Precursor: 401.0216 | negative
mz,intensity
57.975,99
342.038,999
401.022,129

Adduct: [M-H]-
Candidate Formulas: C21H13ClF2O2S (-1.0 ppm), C17H11F5N2S2 (+1.2 ppm), C17H20ClO3PS2 (+2.2 ppm), C16H11ClN6O3S (-3.3 ppm), C24H7ClN4O (-4.9 ppm); 139 CHNOPSFCl formulas within 5 ppm
Formula: C16H11ClN6O3S
Fragments: 342.038 C15H9ClN5O3-; 57.975 CNS-
Smiles: NC(=S)n1[nH]c(-c2ccc([N+](=O)[O-])cc2)c(N=Nc2cccc(Cl)c2)c1=O
Instrument: Orbitrap ID-X
Collision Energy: 15% (normalized)
